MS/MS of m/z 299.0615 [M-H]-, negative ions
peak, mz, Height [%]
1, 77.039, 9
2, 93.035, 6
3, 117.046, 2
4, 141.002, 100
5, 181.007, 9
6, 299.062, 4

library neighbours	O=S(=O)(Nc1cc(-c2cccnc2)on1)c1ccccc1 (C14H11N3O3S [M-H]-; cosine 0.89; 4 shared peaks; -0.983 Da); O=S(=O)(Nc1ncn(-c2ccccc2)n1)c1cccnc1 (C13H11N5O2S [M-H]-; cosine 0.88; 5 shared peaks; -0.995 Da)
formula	C14H12N4O2S
rdbe	11
name	N-(1-phenyl-1H-1,2,4-triazol-3-yl)benzenesulfonamide
smiles	c1ccccc1-n1cnc(NS(=O)(=O)c2ccccc2)n1
instrument	Bruker timsTOF Pro 2
collision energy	40 eV
ccs	246.7
